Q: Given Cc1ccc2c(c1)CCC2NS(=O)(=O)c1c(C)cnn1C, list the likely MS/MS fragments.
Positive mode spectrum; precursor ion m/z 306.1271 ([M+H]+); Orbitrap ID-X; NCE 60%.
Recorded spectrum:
> 30 %: 97.0758 [C5H9N2+]
5–30 %: 56.0492 [C3H6N+], 91.0539 [C7H7+], 95.0601 [C5H7N2+], 96.0679 [C5H8N2+], 131.0854 [C10H11+], 176.0490 [C5H10N3O2S+]
≤ 5 %: 55.0414 [C3H5N+], 68.0492, 79.9797 [H2NO2S+]
